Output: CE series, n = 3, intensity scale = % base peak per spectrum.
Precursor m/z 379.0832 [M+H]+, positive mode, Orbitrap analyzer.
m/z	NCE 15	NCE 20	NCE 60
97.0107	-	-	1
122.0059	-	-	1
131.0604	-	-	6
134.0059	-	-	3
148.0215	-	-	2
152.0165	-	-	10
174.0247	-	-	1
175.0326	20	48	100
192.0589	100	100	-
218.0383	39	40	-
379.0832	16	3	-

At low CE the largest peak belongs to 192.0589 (C9H10N3S+); by high CE, 175.0326 (C9H7N2S+) is largest.
1. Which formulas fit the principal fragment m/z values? 218.0383 C10H8N3OS+, 192.0589 C9H10N3S+, 175.0326 C9H7N2S+
2. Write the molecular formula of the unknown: C17H13F3N4OS
3. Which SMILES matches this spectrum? O=C(NCc1nccnc1-c1ccsc1)Nc1ccc(C(F)(F)F)cc1
